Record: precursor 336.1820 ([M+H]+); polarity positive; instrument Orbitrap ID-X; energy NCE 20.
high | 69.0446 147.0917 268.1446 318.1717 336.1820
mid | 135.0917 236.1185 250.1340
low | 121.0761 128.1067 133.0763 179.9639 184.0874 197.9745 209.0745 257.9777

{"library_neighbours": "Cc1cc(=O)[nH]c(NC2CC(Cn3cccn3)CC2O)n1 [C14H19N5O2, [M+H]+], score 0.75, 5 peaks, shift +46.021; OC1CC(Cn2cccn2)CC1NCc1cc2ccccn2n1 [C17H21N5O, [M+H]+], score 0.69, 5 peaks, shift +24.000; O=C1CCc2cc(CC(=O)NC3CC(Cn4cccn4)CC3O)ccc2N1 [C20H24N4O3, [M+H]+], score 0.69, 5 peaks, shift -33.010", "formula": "C19H21N5O", "neutral_losses": "H2O (water) to 318.1717", "groups": "alcohol, benzene ring, piperidine, imidazole", "smiles": "OC(c1ncc[nH]1)C1CCN(c2cnc(-c3ccccc3)cn2)CC1"}
